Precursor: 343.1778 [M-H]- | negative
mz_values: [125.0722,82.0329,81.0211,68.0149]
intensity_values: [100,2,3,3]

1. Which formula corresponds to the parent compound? C18H24N4O3
2. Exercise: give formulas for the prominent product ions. 125.0722 C6H9N2O-; 68.0149 C3H2NO-
3. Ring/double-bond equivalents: 9
4. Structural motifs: amide, tertiary amine, benzene ring
5. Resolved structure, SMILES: Cc1cccc(NC(=O)CN(C)C(=O)c2cc(CN(C)C)on2)c1C
6. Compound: 2-(1-{5-[(dimethylamino)methyl]-1,2-oxazol-3-yl}-N-methylformamido)-N-(2,3-dimethylphenyl)acetamide
7. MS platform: Bruker timsTOF Pro 2
8. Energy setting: 40 eV
9. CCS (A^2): 183.2
